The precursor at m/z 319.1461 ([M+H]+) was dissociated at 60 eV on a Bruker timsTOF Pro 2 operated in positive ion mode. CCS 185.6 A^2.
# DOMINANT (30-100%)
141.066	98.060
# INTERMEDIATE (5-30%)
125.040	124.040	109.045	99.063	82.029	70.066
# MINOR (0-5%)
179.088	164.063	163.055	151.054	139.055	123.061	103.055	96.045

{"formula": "C17H19FN2O3", "smiles": "c12cc(F)ccc1C(NC(=O)c1oc(C)nc1C)CC(C)(C)O2"}
